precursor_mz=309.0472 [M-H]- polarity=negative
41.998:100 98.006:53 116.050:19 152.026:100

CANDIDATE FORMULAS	C8H14ClF3N2O5 (+0.5 ppm), C14H15ClN2O2S (+0.6 ppm), C22H11Cl (-1.5 ppm), C10H5F3N8O (+2.0 ppm), C12H11FN4O3S (+2.9 ppm); 42 CHNOPSFCl formulas within 5 ppm
FORMULA	C14H15ClN2O2S
FRAGMENTS	98.006 C4H4NS-; 41.998 CNO-
SMILES	COC(CNC(=O)Nc1cccs1)c1ccccc1Cl
INSTRUMENT	Orbitrap ID-X
COLLISION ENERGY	NCE 60%
